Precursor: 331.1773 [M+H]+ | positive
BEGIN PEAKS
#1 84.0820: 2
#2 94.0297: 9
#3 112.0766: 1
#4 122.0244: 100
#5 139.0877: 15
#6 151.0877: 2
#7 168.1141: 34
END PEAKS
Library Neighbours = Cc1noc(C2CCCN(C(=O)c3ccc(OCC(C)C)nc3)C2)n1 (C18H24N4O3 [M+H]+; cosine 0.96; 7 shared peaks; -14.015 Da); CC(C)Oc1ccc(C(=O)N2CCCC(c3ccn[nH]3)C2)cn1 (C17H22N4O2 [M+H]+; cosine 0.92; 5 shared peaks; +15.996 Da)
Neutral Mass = 330.1692
Candidate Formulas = C9H24ClFN8O2 (+1.7 ppm), C17H22N4O3 (+2.5 ppm), C17H30O2S2 (+3.9 ppm), C10H19FN10O2 (+7.2 ppm), C14H23F5N2O (-9.2 ppm); 39 CHNOPSFCl formulas within 10 ppm
Formula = C17H22N4O3
Fragments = 168.1141 C8H14N3O+; 139.0877 C7H11N2O+; 122.0244 C6H4NO2+; 94.0297 C5H4NO+
Rdbe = 9
Smiles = Cc1noc(C2CCCN(C(=O)c3ccc(OC(C)C)nc3)C2)n1
Instrument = Bruker timsTOF Pro 2
Collision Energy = 40 eV
Ccs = 181.8
